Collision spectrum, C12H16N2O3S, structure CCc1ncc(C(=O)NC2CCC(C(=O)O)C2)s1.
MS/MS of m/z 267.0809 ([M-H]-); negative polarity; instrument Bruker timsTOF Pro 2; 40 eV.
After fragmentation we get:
80.051	4	C5H6N-
82.029	6	C4H4NO-
110.061	17	C6H8NO-
111.045	59	C6H7O2-
112.023	100	C5H6NS-
154.050	62	C7H8NO3-
Collision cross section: 166.1
